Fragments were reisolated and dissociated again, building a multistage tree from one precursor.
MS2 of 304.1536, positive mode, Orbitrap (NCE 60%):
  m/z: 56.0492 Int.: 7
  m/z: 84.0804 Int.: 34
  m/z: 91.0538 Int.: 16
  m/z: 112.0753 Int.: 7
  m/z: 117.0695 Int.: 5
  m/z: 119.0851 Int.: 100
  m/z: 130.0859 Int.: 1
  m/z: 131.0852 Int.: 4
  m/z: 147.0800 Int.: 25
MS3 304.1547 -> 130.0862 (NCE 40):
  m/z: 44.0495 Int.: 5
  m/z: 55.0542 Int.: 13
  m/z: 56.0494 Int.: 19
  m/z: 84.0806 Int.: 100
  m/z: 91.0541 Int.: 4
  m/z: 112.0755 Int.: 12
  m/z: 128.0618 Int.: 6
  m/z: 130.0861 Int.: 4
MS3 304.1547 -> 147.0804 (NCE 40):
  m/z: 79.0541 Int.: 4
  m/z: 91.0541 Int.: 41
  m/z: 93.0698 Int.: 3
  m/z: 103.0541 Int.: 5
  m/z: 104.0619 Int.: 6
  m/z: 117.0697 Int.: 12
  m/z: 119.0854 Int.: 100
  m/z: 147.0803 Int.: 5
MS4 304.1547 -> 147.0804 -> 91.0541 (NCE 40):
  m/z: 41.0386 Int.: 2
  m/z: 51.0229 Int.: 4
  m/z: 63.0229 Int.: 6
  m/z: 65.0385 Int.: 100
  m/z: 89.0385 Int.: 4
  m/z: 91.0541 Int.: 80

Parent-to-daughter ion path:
C17H22NO4+ -(C11H10O2)-> C6H12NO2+
C17H22NO4+ -(C7H11NO3)-> C10H11O+ -(C3H4O)-> C7H7+
Q: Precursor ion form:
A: [M+H]+
Q: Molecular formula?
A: C17H21NO4
Q: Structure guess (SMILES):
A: Cc1cc2c(cc1C)OC(C(=O)N1CCCC(C(=O)O)C1)C2
